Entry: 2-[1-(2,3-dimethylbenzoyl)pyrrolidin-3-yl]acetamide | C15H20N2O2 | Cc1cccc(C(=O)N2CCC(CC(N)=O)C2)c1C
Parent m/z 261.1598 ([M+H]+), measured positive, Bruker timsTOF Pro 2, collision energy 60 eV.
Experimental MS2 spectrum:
# abundant [30-100%]
77.0390 [C6H5+],79.0548 [C6H7+],103.0546 [C8H7+],105.0703 [C8H9+]
# low abundance [0-5%]
133.0652 [C9H9O+]
Collision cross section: 160.3
